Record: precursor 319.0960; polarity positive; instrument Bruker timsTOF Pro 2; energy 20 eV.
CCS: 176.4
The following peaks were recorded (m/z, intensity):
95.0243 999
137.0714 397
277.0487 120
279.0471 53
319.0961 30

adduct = [M+H]+
formula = C15H15ClN4O2
smiles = COc1c(Cl)cccc1-c1noc(-c2ccnn2C(C)C)n1
